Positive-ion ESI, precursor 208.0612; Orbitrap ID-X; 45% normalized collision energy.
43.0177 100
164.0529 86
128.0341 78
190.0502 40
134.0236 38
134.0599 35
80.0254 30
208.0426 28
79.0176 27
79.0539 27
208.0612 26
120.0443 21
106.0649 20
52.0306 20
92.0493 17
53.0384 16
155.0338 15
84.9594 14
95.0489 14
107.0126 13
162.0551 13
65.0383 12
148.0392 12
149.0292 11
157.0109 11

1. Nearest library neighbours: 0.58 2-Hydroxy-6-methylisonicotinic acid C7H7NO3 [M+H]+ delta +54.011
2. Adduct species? [M+H]+
3. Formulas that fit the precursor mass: C7H10FNO5 (-1.8 ppm), C11H5N5 (-2.8 ppm), C10H9NO4 (+3.7 ppm), C8H11F2NOS (+4.7 ppm)
4. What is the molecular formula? C10H9NO4
5. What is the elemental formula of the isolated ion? C10H10NO4+
6. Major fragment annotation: 190.0502 C10H8NO3+, 134.0599 C8H8NO+, 134.0236 C7H4NO2+, 80.0254 C5H4O+, 79.0176 C5H3O+
7. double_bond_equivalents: 7
